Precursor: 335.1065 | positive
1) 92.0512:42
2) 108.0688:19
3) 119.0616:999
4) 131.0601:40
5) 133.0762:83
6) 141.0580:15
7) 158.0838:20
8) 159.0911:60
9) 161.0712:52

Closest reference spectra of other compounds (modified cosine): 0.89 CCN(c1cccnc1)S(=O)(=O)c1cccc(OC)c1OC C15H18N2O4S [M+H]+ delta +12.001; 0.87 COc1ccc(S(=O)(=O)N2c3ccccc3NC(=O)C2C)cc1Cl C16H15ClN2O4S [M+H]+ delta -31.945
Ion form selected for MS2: [M+H]+
Neutral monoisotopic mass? 334.0987
Formula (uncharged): C16H18N2O4S
Assign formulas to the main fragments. 161.0712 C9H9N2O+, 159.0911 C10H11N2+, 133.0762 C8H9N2+, 131.0601 C8H7N2+, 119.0616 C7H7N2+, 92.0512 C6H6N+
Molecular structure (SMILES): Cc1cc(S(=O)(=O)N2c3ccccc3NC(=O)CC2C)c(C)o1
Which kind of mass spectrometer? Bruker timsTOF Pro 2
Energy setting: 60 eV
Collision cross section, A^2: 177.8
